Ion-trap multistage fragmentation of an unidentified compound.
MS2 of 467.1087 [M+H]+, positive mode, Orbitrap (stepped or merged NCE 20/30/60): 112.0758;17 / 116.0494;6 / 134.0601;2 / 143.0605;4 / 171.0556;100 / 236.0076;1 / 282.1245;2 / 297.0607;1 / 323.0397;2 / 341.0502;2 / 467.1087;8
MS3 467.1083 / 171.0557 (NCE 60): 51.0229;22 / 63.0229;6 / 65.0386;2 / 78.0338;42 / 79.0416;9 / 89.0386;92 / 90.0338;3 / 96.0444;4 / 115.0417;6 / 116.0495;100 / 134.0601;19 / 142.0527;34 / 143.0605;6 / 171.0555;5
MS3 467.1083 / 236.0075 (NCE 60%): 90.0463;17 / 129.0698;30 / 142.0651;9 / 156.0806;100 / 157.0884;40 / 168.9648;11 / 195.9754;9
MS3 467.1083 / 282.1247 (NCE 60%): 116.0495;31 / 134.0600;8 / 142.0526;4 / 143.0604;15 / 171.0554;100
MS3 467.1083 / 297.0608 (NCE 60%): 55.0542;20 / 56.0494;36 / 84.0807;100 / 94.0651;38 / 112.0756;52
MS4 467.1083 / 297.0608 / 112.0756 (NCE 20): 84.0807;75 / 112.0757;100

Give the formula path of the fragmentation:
C23H24BrN4O2+, minus C13H17BrN2O gives C10H7N2O+
C23H24BrN4O2+, minus C12H13N3O2 gives C11H11BrN+
C23H24BrN4O2+, minus C7H8BrN gives C16H16N3O2+
C23H24BrN4O2+, minus C10H6N2O gives C13H18BrN2O+, minus C7H8BrN gives C6H10NO+
{"formula": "C23H23BrN4O2", "smiles": "Cc1cc(Br)ccc1NC(=O)C1CCN(C(=O)c2cccn2-c2cccnc2)CC1", "name": "N-(4-BROMO-2-METHYLPHENYL)-1-[1-(PYRIDIN-3-YL)-1H-PYRROLE-2-CARBONYL]PIPERIDINE-4-CARBOXAMIDE"}
